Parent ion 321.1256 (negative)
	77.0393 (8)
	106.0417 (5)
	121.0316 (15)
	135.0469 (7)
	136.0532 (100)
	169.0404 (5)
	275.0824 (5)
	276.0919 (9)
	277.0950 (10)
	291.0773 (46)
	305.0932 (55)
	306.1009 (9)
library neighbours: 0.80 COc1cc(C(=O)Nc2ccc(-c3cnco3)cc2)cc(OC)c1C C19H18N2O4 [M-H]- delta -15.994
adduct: [M-H]-
neutral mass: 322.1317
formula: C19H18N2O3
fragments: 306.1009 C18H14N2O3-, 305.0932 C18H13N2O3-, 291.0773 C17H11N2O3-, 276.0919 C17H12N2O2-, 136.0532 C8H8O2-
name: N-(isoquinolin-4-yl)-3,5-dimethoxy-4-methylbenzamide
smiles: c1ncc(NC(=O)c2cc(OC)c(C)c(OC)c2)c2ccccc12
instrument: Bruker timsTOF Pro 2
collision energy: 40 eV
ccs: 183.2
